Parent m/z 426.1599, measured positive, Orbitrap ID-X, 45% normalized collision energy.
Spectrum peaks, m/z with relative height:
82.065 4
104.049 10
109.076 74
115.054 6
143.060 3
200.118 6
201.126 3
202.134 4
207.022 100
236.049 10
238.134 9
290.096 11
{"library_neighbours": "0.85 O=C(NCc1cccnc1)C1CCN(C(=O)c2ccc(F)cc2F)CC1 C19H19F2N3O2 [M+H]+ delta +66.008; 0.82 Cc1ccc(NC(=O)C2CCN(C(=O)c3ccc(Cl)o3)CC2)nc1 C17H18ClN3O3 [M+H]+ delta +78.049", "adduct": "[M+H]+", "candidate_formulas": "C21H23N5O3S (+1.1 ppm), C17H22F2N7O2P (-3.4 ppm), C15H24N9O2PS (+3.5 ppm); 91 CHNOPSFCl formulas within 5 ppm", "formula": "C21H23N5O3S", "groups": "amide; sulfonamide; benzene ring; pyridine; piperidine; pyrazole", "smiles": "Cc1ccc(NC(=O)C2CCCN(S(=O)(=O)c3cnn(-c4ccccc4)c3)C2)nc1"}
